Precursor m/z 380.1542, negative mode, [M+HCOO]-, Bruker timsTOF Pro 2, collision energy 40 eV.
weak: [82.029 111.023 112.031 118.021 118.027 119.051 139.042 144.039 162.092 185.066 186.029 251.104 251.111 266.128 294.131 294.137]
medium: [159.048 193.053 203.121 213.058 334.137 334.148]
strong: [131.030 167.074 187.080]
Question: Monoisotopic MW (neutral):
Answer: 335.1558
Question: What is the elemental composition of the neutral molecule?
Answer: C16H19F2N5O
Question: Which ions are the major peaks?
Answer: 334.148 C16H18F2N5O-, 193.053 C8H6FN4O-, 187.080 C7H9F2N4-, 167.074 C7H8FN4-, 159.048 C5H5F2N4-
Question: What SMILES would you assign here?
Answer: Cc1cccc(CNC(=O)CN2CCn3c(nnc3C(F)F)C2)c1
